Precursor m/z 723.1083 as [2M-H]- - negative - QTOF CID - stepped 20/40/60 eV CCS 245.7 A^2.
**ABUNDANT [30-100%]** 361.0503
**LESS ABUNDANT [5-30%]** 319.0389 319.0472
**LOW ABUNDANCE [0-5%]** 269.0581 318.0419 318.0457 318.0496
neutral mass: 362.0573
precursor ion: C32H27N4O12S2-
fragments: 361.0503 C16H13N2O6S-
formula: C16H14N2O6S
rdbe: 11
groups: lactam; aniline nitrogen; sulfonamide; benzene ring
smiles: O1CCOc2cc(S(=O)(=O)Nc3ccc4c(c3)NC(=O)CO4)ccc21
name: N-(3-oxo-3,4-dihydro-2H-1,4-benzoxazin-6-yl)-2,3-dihydro-1,4-benzodioxine-6-sulfonamide
